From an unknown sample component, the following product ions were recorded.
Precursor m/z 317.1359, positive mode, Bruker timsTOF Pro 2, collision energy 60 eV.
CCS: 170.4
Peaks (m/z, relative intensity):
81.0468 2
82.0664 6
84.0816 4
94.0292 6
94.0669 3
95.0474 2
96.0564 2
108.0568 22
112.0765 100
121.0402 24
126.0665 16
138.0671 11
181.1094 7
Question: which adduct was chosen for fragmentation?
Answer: [M+H]+
Question: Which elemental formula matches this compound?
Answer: C14H16N6O3
Question: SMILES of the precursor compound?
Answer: c1ncn(CC2CN(Cc3nc(-c4ccoc4)no3)CCO2)n1
